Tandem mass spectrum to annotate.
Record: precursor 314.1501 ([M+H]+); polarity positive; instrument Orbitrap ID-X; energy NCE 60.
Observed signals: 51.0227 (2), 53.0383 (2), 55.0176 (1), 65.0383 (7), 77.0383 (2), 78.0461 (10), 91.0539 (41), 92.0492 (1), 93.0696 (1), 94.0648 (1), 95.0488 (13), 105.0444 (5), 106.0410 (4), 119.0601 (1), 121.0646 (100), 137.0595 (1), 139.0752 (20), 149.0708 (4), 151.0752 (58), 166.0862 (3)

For [M+H]+ the neutral molecule weighs 314.1501 - 1.0073 = 313.1428.
Q: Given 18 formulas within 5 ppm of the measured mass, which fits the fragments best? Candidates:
C17H19N3O3 +0.6 ppm, 100%
C14H20FN3O4 -3.1 ppm, 100%
C12H20ClN7O +3.3 ppm, 93%
C11H20N7O2P +3.9 ppm, 100%
C15H24NO4P -4.7 ppm, 96%
Tied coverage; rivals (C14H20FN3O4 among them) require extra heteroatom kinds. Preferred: C17H19N3O3, +0.6 ppm, RDBE 10.
Going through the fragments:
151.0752 C9H11O2+, loss of C8H9N3O
139.0752 C8H11O2+, loss of C9H9N3O
121.0646 C8H9O+, loss of C9H11N3O2; methoxybenzyl
105.0444 C6H5N2+, loss of C11H15NO3
95.0488 C6H7O+, loss of C11H13N3O2
91.0539 C7H7+, loss of C10H13N3O3; benzyl/tropylium
78.0461 C6H6+, loss of C11H14N3O3
Give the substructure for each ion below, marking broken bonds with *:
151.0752 *Cc1ccc(OC)cc1OC
139.0752 *c1ccc(OC)cc1OC
The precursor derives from 6-Cyclopropyl-N-[(2,4-dimethoxyphenyl)methyl]pyrimidine-4-carboxamide (C17H19N3O3), SMILES COc1ccc(CNC(=O)c2cc(C3CC3)ncn2)c(OC)c1.
